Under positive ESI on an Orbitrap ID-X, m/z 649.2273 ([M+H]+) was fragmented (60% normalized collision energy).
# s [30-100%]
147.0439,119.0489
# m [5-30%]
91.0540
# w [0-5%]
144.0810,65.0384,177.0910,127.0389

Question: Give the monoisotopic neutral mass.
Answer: 648.2207
Question: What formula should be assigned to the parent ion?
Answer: C35H37O12+
Question: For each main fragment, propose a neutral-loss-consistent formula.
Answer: 147.0439 C9H7O2+, 119.0489 C8H7O+, 91.0540 C7H7+
Question: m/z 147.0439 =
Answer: C9H7O2+
Question: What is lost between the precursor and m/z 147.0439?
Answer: C26H30O10
Question: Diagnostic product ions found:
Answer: 147.0439 = coumaroyl acylium, 91.0540 = benzyl/tropylium
Question: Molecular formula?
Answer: C35H36O12
Question: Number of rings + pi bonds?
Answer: 18
Question: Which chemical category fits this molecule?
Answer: Phenylpropanoids and polyketides > Cinnamic acids and derivatives > Hydroxycinnamic acids and derivatives
Question: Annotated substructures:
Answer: ester, phenol, alcohol, benzene ring
Question: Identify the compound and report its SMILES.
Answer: CC1CC(OC2OC(COC(=O)C=Cc3ccc(O)cc3)C(OC(=O)C=Cc3ccc(O)cc3)C(O)C2O)Cc2cc(O)cc(O)c21
Question: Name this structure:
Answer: feroxin B
